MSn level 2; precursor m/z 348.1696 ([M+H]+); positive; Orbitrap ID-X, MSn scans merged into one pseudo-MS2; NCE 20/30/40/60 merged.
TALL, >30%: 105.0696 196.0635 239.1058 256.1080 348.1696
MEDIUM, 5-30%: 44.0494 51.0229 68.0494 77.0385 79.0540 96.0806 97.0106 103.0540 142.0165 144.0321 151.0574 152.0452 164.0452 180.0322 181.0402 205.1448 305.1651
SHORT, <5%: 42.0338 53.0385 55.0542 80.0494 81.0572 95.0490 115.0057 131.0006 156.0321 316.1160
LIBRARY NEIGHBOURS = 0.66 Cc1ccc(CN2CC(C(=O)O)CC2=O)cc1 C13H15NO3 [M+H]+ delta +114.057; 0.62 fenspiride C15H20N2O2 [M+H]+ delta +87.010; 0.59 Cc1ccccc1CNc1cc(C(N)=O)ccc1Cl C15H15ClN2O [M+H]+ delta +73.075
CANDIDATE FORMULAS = C13H22F5N3O2 (-2.6 ppm), C21H21N3O2 (-3.0 ppm), C19H20F3N3 (+4.0 ppm), C15H26ClF4NO (-4.6 ppm); 24 CHNOPSFCl formulas within 5 ppm
FORMULA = C21H21N3O2
DIAGNOSTIC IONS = 77.0385 = phenyl
SMILES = Cc1ccccc1C1NC(=O)NC2=C1C(=O)N(CCc1ccccc1)C2
